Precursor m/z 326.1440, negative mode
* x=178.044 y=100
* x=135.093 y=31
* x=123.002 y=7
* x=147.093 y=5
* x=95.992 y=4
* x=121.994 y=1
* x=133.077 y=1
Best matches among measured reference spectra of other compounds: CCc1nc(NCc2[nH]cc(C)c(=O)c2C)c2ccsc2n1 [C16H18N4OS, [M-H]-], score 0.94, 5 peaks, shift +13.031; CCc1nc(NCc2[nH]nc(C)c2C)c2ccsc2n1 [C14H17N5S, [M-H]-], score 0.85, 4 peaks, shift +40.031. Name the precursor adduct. [M-H]-. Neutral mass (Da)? 327.1518. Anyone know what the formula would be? C17H21N5S. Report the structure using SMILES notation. CCc1nc(N2CCCC2c2nc(C)c(C)[nH]2)c2ccsc2n1. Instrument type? Bruker timsTOF Pro 2. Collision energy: 40 eV. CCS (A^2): 183.6.
